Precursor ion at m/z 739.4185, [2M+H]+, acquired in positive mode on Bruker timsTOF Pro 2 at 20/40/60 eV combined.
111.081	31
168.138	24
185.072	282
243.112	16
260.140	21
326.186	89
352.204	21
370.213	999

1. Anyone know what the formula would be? C21H27N3O3
2. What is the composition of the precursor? C42H55N6O6+
3. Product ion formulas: 370.213 C21H28N3O3+; 326.186 C19H24N3O2+; 185.072 C11H9N2O+; 111.081 C7H11O+
4. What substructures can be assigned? amide; benzene ring; morpholine; pyrazole
5. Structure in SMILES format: Cc1cc(C(=O)N2CC(C)OC3(CCOC(C)C3)C2)ccc1-n1cccn1
